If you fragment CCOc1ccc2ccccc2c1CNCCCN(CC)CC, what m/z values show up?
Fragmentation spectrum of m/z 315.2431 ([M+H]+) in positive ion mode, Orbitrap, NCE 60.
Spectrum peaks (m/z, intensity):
128.0617 -> I=6, 129.0694 -> I=88, 141.0695 -> I=60, 142.0773 -> I=19, 157.0644 -> I=100, 157.1007 -> I=19, 170.0724 -> I=9, 185.0958 -> I=18
